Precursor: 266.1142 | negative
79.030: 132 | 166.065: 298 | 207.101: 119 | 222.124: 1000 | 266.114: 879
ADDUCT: [M-H]-
CANDIDATE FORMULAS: C12H17N3O4 (-1.6 ppm), C10H22NO5P (-7.8 ppm), C11H22ClNO4 (-8.5 ppm), C15H19ClFN (+9.3 ppm); 16 CHNOPSFCl formulas within 10 ppm
FORMULA: C12H17N3O4
FRAGMENTS: 222.124 C11H16N3O2-, 79.030 C4H3N2-
GROUPS: carboxylic acid, amide, methoxy, piperidine, pyrazole
NAME: (3S)-1-(5-methoxy-1-methyl-1H-pyrazole-3-carbonyl)piperidine-3-carboxylic acid
SMILES: O(C)c1cc(C(=O)N2CCCC(C(=O)O)C2)nn1C
INSTRUMENT: Bruker timsTOF Pro 2
COLLISION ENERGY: stepped 20/40/60 eV
CCS: 173.1
